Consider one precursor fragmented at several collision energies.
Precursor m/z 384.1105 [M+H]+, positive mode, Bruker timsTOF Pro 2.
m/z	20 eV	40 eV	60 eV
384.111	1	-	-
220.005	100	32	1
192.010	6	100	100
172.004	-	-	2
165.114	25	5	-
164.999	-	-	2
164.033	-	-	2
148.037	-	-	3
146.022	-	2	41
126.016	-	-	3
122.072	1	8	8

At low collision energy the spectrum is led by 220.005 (C8H5F3NOS+); at high energy, 192.010 (C7H5F3NS+) takes over.
FORMULA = C16H16F3N5OS
SMILES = O=C(CSc1ccc(C(F)(F)F)cn1)N1CCN(c2ncccn2)CC1
